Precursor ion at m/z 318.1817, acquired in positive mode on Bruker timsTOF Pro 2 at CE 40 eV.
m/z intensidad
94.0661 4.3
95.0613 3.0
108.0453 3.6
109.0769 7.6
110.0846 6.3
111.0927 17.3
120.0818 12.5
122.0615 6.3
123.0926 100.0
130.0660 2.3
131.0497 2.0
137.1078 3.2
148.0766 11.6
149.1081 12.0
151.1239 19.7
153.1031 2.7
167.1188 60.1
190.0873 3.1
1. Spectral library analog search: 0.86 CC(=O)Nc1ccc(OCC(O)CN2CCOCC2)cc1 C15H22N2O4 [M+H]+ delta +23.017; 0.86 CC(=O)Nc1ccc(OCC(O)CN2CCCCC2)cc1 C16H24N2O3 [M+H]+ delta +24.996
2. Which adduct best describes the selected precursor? [M+H]+
3. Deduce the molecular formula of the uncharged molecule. C17H23N3O3
4. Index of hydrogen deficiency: 8
5. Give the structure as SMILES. CC(=O)Nc1ccc(OCC(O)Cn2nc(C)c(C)c2C)cc1
6. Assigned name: N-{4-[2-hydroxy-3-(3,4,5-trimethyl-1H-pyrazol-1-yl)propoxy]phenyl}acetamide
